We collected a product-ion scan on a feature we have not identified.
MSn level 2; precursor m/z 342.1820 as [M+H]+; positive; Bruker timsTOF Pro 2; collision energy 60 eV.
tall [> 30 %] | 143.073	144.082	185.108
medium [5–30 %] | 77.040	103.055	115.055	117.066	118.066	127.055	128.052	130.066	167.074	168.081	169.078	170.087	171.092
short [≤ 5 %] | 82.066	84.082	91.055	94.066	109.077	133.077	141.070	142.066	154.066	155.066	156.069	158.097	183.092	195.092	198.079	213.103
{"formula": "C19H23N3O3", "smiles": "Cc1nn(-c2ccccc2)c(C)c1CC(=O)N1CCC(C(=O)O)CC1"}
